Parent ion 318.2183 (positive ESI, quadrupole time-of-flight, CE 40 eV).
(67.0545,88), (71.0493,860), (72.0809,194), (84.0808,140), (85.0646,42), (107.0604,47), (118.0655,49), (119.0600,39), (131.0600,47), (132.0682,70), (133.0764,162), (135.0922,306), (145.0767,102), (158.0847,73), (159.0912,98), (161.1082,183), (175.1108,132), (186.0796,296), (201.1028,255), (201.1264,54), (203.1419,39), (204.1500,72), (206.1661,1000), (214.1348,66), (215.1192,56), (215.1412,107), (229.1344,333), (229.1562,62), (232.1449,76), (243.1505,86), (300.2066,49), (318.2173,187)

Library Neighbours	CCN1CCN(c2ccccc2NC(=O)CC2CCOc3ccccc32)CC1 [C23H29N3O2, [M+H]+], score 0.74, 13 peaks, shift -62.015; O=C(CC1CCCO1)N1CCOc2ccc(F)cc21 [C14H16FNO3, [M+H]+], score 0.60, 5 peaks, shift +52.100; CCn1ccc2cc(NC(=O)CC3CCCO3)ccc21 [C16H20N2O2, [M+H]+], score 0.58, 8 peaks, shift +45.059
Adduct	[M+H]+
Formula	C18H27N3O2
Fragments	229.1344 C14H17N2O+; 206.1661 C12H20N3+; 201.1028 C12H13N2O+; 186.0796 C11H10N2O+; 161.1082 C10H13N2+; 135.0922 C8H11N2+; 72.0809 C4H10N+; 71.0493 C4H7O+
Smiles	CCN1CCN(c2ccccc2NC(=O)CC2CCCO2)CC1
